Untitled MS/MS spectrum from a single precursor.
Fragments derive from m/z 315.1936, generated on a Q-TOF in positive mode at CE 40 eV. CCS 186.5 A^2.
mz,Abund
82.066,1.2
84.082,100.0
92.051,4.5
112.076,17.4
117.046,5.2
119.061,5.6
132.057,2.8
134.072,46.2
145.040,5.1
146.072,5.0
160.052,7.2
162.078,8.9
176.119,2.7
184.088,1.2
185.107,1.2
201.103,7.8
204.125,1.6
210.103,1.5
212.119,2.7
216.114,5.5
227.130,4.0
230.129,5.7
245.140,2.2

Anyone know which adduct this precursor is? [M+H]+. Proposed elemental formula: C16H22N6O. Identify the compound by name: N-{3-[1-(propan-2-yl)-1H-1,2,3,4-tetrazol-5-yl]phenyl}piperidine-3-carboxamide. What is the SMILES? CC(C)n1nnnc1-c1cccc(NC(=O)C2CCCNC2)c1.
